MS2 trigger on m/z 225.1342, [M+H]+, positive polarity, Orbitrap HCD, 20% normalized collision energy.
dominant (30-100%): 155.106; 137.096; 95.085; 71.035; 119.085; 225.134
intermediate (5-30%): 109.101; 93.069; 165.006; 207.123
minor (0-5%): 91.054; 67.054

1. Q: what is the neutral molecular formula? C10H16N4O2
2. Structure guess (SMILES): O=C(O)CC1(Cn2cnnn2)CCCCC1
